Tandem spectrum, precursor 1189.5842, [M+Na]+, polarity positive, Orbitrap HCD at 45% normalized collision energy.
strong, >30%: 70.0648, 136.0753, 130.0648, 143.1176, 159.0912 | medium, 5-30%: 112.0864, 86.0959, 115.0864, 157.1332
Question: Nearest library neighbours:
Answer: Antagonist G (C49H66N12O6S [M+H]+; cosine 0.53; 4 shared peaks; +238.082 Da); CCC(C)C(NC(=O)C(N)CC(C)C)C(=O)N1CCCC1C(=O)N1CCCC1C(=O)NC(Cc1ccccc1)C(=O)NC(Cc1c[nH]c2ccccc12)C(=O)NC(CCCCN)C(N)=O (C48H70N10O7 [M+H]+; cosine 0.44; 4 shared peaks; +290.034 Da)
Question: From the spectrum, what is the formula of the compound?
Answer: C56H78N16O12
Question: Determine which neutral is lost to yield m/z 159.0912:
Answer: C46H67N14NaO12
Question: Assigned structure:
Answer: CCNC(=O)C1CCCN1C(=O)C(CCCN=C(N)N)NC(=O)C(CC(C)C)NC(=O)C(C)NC(=O)C(Cc1ccc(O)cc1)NC(=O)C(CO)NC(=O)C(Cc1c[nH]c2ccccc12)NC(=O)C(Cc1cnc[nH]1)NC(=O)C1CCC(=O)N1
Question: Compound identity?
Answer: Alarelin
